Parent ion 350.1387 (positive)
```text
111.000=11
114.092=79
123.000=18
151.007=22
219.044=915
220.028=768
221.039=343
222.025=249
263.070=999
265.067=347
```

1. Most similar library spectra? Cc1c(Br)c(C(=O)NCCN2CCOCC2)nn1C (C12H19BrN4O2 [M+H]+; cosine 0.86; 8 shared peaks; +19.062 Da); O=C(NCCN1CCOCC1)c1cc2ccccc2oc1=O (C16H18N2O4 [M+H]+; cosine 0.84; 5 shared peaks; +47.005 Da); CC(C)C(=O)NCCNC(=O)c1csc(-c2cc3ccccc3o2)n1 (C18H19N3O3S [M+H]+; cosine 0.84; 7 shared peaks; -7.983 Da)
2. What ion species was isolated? [M+H]+
3. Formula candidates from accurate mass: C10H24FN3O7S (-1.4 ppm), C16H20ClN5O2 (+2.5 ppm), C15H20N5O3P (+3.0 ppm), C9H22F3N7S2 (-4.6 ppm), C19H16FN5O (-7.1 ppm); 72 CHNOPSFCl formulas within 10 ppm
4. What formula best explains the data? C16H20ClN5O2
5. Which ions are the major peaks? 263.070 C12H12ClN4O+, 220.028 C10H7ClN3O+, 114.092 C6H12NO+
6. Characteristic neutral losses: C4H9NO (morpholine) to 263.070
7. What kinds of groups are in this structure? amide, tertiary amine, benzene ring, morpholine, aryl chloride
8. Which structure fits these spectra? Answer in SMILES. Cc1nn(-c2cccc(Cl)c2)nc1C(=O)NCCN1CCOCC1
9. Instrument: Bruker timsTOF Pro 2
10. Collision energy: 40 eV
11. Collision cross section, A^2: 189.4
